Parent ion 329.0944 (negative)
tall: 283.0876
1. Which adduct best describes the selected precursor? [M+HCOO]-
2. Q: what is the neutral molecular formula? C16H13FN2O2
3. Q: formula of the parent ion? C17H14FN2O4-
4. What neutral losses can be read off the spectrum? CH2O2 (formic acid from the adduct) to 283.0876
5. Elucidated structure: O=C(NCc1cccc(O)c1)c1cc2cc(F)ccc2[nH]1
6. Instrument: Orbitrap ID-X
7. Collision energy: NCE 20%
